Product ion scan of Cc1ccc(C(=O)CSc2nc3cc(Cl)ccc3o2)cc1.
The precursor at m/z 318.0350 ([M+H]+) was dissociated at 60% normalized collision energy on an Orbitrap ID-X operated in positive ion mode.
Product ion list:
SMALL, up to 5%: 95.0487
MEDIUM, 5 to 30%: 91.0538,79.0538,109.0644,103.0538,154.0051
LARGE, over 30%: 105.0695,119.0488
